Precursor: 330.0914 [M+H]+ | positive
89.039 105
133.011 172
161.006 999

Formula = C16H15N3O3S
Fragments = 161.006 C9H5OS+, 133.011 C8H5S+
Smiles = Cc1nnc(C2COCCN2C(=O)c2csc3ccccc23)o1
Instrument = Bruker timsTOF Pro 2
Collision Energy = 20/40/60 eV combined
Ccs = 174.0
